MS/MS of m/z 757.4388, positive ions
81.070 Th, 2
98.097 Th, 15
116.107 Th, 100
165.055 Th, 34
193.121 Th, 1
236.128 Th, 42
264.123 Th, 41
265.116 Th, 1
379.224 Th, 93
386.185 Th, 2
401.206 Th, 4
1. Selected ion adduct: [2M+H]+
2. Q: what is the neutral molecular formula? C20H30N2O5
3. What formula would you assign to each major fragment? 379.224 C20H31N2O5+, 264.123 C14H18NO4+, 236.128 C13H18NO3+, 165.055 C9H9O3+, 116.107 C6H14NO+, 98.097 C6H12N+
4. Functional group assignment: amide, alcohol, methoxy, benzene ring
5. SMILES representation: COc1cc(OC)cc(C(=O)NC(C(=O)NC2CCCCC2O)C(C)C)c1
6. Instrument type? Bruker timsTOF Pro 2
7. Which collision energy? stepped 20/40/60 eV
8. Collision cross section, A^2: 266.1
